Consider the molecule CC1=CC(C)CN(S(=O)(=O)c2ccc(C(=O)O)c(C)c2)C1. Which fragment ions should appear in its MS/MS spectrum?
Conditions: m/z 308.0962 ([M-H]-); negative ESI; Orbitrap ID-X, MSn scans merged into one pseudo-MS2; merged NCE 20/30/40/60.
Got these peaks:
63.9624:100 (O2S-),64.9702:41 (HO2S-),91.0553:32 (C7H7-),107.0503:11 (C7H7O-),154.0094:99 (C7H6O2S-),155.0171:43 (C7H7O2S-),174.0594:11 (C7H12NO2S-),264.1060:15 (C14H18NO2S-),308.0965:8 (C15H18NO4S-)
